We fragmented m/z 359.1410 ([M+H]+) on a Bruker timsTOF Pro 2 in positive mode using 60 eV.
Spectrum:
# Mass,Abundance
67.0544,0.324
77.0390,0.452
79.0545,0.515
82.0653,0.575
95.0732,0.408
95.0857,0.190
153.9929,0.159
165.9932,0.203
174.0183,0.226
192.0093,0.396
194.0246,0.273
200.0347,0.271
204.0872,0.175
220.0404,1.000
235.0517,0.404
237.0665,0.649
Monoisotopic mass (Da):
358.1327
Write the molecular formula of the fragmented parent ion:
C17H22F3N2OS+
Which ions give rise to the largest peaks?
237.0665 C9H12F3N2S+; 235.0517 C9H10F3N2S+; 220.0404 C9H9F3NS+; 192.0093 C7H5F3NS+; 95.0732 C6H9N+; 82.0653 C5H8N+; 79.0545 C6H7+; 77.0390 C6H5+
How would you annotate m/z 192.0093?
C7H5F3NS+
Loss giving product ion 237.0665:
C8H10O
Suggest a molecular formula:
C17H21F3N2OS
double_bond_equivalents:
7
Substructures:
amide, piperidine, thiazole, trifluoromethyl
Give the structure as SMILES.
O=C(C1CC1C1CCC1)N1CCC(c2nc(C(F)(F)F)cs2)CC1
